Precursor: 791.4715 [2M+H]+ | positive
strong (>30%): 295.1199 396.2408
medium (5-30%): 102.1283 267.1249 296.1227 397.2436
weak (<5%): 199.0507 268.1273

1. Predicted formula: C22H29N5O2
2. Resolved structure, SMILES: CCCN(C(=O)c1ccccc1NCc1cc(-c2cnn(C)c2C)no1)C(C)C
3. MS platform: Bruker timsTOF Pro 2
4. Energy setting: 20/40/60 eV combined
5. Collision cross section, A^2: 279.1
